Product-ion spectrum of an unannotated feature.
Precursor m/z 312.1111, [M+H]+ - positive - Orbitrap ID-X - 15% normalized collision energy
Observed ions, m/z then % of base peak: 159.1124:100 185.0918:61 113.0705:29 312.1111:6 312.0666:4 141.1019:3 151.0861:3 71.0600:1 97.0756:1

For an [M+H]+ ion, the uncharged species has mass 312.1111 - 1.0073 = 311.1038 Da.
Taking C14H18ClN3O3 from the 19 candidates at 5 ppm (+0.5 ppm error, RDBE 7).
Product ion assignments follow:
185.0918 C8H13N2O3+, loss of C6H6ClN
159.1124 C7H15N2O2+, loss of C7H4ClNO
113.0705 C5H9N2O+, loss of C9H10ClNO2
Pieces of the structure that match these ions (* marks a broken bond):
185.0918 *C(=O)N1CCN(C(=O)OCC)CC1
159.1124 *N1CCN(C(=O)OCC)CC1
The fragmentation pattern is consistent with CCOC(=O)N1CCN(C(=O)Nc2cccc(Cl)c2)CC1, formula C14H18ClN3O3.
